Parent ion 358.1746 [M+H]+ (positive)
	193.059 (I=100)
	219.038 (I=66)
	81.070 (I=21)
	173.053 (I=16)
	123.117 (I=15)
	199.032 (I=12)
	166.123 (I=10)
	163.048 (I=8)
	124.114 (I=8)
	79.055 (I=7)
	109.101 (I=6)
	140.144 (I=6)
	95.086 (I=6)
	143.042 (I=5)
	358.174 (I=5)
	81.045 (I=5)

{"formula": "C17H22F3N3O2", "smiles": "CC(C)C1N(C(=O)Nc2cccn(CC(F)(F)F)c2=O)CC12CCC2", "instrument": "Bruker timsTOF Pro 2", "collision_energy": "20/40/60 eV combined", "ccs": "182.1"}
